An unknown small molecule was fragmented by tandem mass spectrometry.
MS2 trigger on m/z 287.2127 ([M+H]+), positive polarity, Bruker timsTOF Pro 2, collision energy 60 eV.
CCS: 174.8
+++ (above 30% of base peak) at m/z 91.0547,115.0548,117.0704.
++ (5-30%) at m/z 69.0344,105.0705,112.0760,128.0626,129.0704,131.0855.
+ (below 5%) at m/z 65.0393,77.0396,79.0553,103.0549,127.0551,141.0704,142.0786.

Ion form [M+H]+; neutral M computed as 287.2127 - 1.0073 = 286.2054.
My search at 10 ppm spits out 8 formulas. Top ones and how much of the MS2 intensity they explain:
C15H27FN2O2 -0.8 ppm, 6%
C18H26N2O +3.2 ppm, 96%
C8H24F2N8O +4.6 ppm, 11%
C11H23FN8 +8.6 ppm, 33%
In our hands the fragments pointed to C18H26N2O: +3.2 ppm, RDBE 7.
Reading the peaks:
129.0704 C10H9+, loss of C8H18N2O
117.0704 C9H9+, loss of C9H18N2O
115.0548 C9H7+, loss of C9H20N2O
112.0760 C6H10NO+, loss of C12H17N
91.0547 C7H7+, loss of C11H20N2O; benzyl/tropylium
Conclusion: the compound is c1ccccc1C1CC(NCCNC(=O)C2CC2)C1(C)C, formula C18H26N2O.
